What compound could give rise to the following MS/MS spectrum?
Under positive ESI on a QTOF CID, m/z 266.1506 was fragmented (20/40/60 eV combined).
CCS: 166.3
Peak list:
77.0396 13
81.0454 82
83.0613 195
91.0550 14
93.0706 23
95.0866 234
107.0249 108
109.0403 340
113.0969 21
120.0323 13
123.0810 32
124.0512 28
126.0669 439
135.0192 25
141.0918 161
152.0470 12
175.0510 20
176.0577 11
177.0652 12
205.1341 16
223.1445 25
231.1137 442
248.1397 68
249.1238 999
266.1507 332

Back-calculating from [M+H]+, 266.1506 - 1.0073 yields a neutral mass of 265.1433 Da.
The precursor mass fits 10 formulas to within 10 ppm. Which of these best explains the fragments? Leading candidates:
C13H19N3O3 +2.6 ppm, 73%
C11H21F2N3S +3.4 ppm, 33%
C8H20ClN7O +5.8 ppm, 39%
C7H20N7O2P +6.5 ppm, 53%
The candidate C13H19N3O3 wins on explained fragment intensity; error +2.6 ppm, RDBE 6.
Key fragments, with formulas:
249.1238 C13H17N2O3+, loss of ammonia (H3N)
231.1137 C13H15N2O2+, loss of H5NO
126.0669 C5H8N3O+, loss of C8H12O2
109.0403 C5H5N2O+, loss of C8H15NO2
95.0866 C7H11+, loss of C6H9N3O3
Annotation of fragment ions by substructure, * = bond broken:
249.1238 *C(=O)c1cc(NC(=O)C2CCOC(CC)C2)c[nH]1
126.0669 *Nc1c[nH]c(C(N)=O)c1
109.0403 *c1c[nH]c(C(N)=O)c1
ID: CCC1CC(C(=O)Nc2c[nH]c(C(N)=O)c2)CCO1  FORMULA: C13H19N3O3
